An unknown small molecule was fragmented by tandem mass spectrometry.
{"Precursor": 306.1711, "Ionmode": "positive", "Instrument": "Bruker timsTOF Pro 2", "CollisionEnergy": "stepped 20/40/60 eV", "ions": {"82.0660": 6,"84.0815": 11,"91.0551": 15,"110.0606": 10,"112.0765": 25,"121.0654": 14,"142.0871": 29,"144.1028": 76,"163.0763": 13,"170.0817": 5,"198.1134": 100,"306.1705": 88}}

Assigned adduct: [M+H]+. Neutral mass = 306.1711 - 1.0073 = 305.1638 Da.
Got 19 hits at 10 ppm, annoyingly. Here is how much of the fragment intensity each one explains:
C14H24FNO5 -0.1 ppm, 86%
C17H23NO4 +3.7 ppm, 100%
C11H24N5O3P +7.0 ppm, 96%
C10H20FN7O3 +8.7 ppm, 96%
The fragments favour C17H23NO4 (+3.7 ppm; RDBE 7).
Fragment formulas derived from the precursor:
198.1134 C10H16NO3+, loss of C7H8O
144.1028 C7H14NO2+, loss of C10H10O2
142.0871 C7H12NO2+, loss of C10H12O2
112.0765 C6H10NO+, loss of C11H14O3
91.0551 C7H7+, loss of C10H17NO4
Structure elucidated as O=C(OC)C1CCN(C(=O)CCOc2ccc(C)cc2)CC1; its formula is C17H23NO4.
